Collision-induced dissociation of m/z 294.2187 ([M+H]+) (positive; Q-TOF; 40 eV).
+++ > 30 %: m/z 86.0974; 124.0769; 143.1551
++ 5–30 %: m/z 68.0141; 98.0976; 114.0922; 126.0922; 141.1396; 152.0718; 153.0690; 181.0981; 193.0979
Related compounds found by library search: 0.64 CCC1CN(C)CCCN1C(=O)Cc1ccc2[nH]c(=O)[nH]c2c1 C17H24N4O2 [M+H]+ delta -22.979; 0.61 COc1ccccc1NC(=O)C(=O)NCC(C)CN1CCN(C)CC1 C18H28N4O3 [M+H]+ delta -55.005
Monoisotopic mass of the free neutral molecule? 293.2103
Neutral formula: C16H27N3O2
What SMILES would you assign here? C(=O)(c1cc(C(C)CC)no1)N1CC(C)N(CC)CC1C
